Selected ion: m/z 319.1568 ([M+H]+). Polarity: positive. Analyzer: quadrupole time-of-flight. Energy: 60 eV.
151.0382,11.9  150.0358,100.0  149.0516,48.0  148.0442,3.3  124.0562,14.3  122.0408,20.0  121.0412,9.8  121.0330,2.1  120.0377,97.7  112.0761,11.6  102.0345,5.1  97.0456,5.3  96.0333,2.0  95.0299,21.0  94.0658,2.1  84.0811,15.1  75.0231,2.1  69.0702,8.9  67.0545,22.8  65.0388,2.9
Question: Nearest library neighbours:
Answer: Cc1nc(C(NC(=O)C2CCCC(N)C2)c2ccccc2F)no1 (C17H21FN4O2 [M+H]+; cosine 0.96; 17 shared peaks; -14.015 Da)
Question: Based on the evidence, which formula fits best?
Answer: C16H19FN4O2
Question: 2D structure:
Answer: Cc1nc(C(NC(=O)C2CCC(N)C2)c2ccccc2F)no1
Question: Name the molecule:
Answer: 3-amino-N-[(2-fluorophenyl)(5-methyl-1,2,4-oxadiazol-3-yl)methyl]cyclopentane-1-carboxamide
